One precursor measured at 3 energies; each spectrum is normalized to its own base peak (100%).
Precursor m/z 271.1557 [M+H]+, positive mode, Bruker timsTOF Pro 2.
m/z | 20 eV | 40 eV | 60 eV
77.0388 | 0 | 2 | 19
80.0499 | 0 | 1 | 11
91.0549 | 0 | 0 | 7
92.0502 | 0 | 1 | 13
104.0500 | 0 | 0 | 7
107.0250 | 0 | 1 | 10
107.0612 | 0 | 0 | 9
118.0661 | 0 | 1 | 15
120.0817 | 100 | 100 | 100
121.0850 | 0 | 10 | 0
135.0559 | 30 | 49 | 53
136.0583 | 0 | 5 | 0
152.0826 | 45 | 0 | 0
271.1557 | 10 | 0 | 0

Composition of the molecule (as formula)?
C15H18N4O
SMILES:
C1CCc2nc(C(=O)NCCc3ccncc3C)cn21
Chemical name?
N-[2-(3-methylpyridin-4-yl)ethyl]-5H,6H,7H-pyrrolo[1,2-a]imidazole-2-carboxamide
